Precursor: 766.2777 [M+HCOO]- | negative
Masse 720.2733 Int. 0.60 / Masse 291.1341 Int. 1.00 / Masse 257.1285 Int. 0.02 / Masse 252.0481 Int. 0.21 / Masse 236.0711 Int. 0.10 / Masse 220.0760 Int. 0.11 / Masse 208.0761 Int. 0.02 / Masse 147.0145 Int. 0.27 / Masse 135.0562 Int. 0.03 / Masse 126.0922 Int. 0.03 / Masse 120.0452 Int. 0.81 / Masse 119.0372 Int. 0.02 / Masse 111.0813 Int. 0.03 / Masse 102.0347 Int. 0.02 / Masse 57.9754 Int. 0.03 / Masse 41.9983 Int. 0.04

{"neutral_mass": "721.2822", "formula": "C41H43N3O7S", "precursor_ion": "C42H44N3O9S-", "fragments": "720.2733 C41H42N3O7S-; 291.1341 C15H19N2O4-; 147.0145 C8H5NS-; 120.0452 C7H6NO-; 41.9983 CNO-", "neutral_losses": "CH2O2 (formic acid from the adduct) to 720.2733", "diagnostic_ions": "41.9983 = cyanate", "class": "Azoles / Oxazoles", "smiles": "O=C(CCCCCCC(=O)Nc1ccc(C2OC(CSc3nc(-c4ccccc4)c(-c4ccccc4)o3)CC(c3ccc(CO)cc3)O2)cc1)NO", "name": "Tubacin", "instrument": "Orbitrap ID-X, MSn scans merged into one pseudo-MS2", "collision_energy": "merged NCE 15/20/40/60"}
